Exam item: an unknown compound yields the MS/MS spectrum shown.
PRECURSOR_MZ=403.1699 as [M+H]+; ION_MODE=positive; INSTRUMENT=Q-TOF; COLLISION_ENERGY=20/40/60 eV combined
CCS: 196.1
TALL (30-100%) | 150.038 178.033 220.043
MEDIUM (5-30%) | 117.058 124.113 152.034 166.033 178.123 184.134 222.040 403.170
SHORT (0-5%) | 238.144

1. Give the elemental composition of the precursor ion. C21H27N2O4S+
2. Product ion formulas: 220.043 C11H10NO2S+; 184.134 C10H18NO2+; 178.033 C9H8NOS+; 166.033 C8H8NOS+; 152.034 C7H6NO3+; 150.038 C8H8NS+; 124.113 C8H14N+; 117.058 C8H7N+
3. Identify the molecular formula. C21H26N2O4S
4. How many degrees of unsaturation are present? 10
5. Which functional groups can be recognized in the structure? ester; amide; lactam; methoxy; thioether; benzene ring; pyrrolidine
6. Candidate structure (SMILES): c1ccc2c(c1)SCC(=O)N2CCC(=O)N1C(C(=O)OC)CC2CCCCC21
